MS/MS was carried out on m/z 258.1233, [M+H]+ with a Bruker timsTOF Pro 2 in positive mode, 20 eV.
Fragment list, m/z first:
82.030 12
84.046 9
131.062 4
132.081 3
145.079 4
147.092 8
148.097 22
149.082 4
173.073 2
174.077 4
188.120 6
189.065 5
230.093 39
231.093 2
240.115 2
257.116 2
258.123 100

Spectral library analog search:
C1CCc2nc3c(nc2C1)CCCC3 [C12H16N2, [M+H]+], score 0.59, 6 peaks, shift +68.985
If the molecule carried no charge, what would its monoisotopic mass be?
257.1164
MolecularFormula:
C14H15N3O2
Which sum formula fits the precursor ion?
C14H16N3O2+
Losses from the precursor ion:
C2H4 (ethylene) to 230.093
What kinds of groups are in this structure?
amide; aniline nitrogen; benzene ring
Candidate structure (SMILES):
Cc1cc(C(=O)Nc2ccc3c(c2)CCCN3)on1
